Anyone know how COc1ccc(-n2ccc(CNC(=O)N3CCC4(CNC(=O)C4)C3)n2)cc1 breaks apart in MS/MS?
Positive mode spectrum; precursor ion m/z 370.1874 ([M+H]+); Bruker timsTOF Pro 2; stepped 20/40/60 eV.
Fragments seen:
78.036 (5, C5H4N+), 83.049 (7, C5H7O+), 125.082 (5), 127.054 (4), 128.051 (6, C9H6N+), 130.068 (5), 132.044 (5), 141.103 (28, C7H13N2O+), 144.070 (5, C9H8N2+), 145.054 (5), 146.060 (5), 160.076 (5), 171.055 (8), 172.065 (5), 186.078 (5, C9H8N5+), 187.087 (100, C11H11N2O+), 230.091 (12), 230.097 (9), 370.191 (15, C19H24N5O3+)
